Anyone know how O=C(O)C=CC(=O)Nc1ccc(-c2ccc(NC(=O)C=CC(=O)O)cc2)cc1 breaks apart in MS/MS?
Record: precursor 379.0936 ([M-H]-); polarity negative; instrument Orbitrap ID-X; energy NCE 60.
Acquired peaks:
41.003 <8>
41.998 <46>
182.084 <61>
183.069 <6>
183.092 <9>
194.097 <8>
195.092 <6>
209.071 <100>
220.076 <12>
236.095 <23>
237.102 <36>
263.082 <8>
